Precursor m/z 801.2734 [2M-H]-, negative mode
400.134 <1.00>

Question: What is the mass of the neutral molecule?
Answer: 401.1409
Question: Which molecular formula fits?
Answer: C20H23N3O4S
Question: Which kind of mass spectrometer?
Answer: Bruker timsTOF Pro 2
Question: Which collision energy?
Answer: 40 eV
Question: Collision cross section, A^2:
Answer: 277.9
